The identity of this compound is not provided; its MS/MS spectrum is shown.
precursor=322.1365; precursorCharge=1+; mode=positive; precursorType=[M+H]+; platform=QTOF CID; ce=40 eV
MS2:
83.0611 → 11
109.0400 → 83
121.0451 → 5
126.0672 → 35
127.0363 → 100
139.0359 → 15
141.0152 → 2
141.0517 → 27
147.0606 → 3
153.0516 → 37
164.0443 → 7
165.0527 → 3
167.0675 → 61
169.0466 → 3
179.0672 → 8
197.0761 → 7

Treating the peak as [M+H]+ leaves a neutral of 322.1365 - 1.0073 = 321.1292 Da.
Q: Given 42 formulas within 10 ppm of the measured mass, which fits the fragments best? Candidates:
C11H23N5O2S2 -0.3 ppm, 97%
C16H17F2N3O2 +1.1 ppm, 100%
C9H17F2N9S -1.1 ppm, 98%
C11H15N9O3 -1.7 ppm, 100%
C9H14F3N9O +5.9 ppm, 100%
Fragment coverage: C16H17F2N3O2 equals C11H15N9O3. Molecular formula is C16H17F2N3O2 (+1.1 ppm, RDBE 9).
With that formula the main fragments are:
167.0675 C10H9F2+, loss of C6H9N3O2
153.0516 C9H7F2+, loss of C7H11N3O2
141.0517 C8H7F2+, loss of C8H11N3O2
127.0363 C7H5F2+, loss of C9H13N3O2
109.0400 C5H5N2O+, loss of C11H13F2NO
Fragment-to-structure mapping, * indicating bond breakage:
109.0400 *C(=O)c1cnn(C)c1
Spectrum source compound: O1CCC(NC(=O)c2cnn(C)c2)(c2ccc(F)cc2F)CC1, C16H17F2N3O2.
